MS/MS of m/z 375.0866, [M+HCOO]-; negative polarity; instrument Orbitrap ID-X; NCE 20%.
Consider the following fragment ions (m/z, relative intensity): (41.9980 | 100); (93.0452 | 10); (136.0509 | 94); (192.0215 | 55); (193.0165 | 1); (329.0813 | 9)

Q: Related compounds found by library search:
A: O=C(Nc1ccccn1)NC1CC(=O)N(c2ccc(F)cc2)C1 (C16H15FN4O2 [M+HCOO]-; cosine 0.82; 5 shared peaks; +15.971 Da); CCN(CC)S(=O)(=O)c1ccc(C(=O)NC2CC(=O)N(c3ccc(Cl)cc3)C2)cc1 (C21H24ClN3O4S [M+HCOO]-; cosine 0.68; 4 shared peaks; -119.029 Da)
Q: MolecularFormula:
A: C16H15ClN4O2
Q: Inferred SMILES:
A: c1cc(N2CC(NC(=O)Nc3cccnc3)CC2=O)ccc1Cl
